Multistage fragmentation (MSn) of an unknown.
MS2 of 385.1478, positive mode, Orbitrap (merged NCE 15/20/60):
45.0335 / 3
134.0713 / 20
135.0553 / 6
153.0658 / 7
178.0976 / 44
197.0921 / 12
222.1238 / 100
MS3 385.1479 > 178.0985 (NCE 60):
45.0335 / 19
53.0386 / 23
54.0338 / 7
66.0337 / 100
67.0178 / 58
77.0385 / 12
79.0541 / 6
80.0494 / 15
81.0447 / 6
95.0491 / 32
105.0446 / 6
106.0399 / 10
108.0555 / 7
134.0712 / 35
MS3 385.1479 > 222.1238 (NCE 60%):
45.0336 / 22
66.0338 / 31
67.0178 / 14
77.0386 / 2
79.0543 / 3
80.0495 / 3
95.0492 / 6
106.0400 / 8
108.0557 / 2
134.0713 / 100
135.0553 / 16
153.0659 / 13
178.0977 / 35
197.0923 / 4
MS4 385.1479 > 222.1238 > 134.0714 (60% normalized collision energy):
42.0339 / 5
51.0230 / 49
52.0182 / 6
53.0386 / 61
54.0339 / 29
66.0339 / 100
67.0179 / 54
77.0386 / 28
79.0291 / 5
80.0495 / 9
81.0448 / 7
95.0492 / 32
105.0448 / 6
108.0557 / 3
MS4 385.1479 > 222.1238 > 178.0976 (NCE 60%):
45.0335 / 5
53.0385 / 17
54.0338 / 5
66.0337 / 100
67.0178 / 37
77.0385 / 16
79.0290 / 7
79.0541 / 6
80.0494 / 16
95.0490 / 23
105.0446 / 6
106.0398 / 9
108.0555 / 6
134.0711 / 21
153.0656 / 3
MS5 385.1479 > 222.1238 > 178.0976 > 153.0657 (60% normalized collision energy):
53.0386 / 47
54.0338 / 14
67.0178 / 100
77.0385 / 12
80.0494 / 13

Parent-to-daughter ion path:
C17H20F3N4O3+ -(C6H4F3NO)-> C11H16N3O2+ -(C4H8O2)-> C7H8N3+
C17H20F3N4O3+ -(C6H4F3NO)-> C11H16N3O2+ -(C2H4O)-> C9H12N3O+
Question: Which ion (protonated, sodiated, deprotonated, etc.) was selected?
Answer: [M+H]+
Question: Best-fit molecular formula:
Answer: C17H19F3N4O3
Question: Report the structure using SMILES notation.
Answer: CC1Cc2c(C(=O)NCCOc3ncccc3C(F)(F)F)n[nH]c2C(C)O1
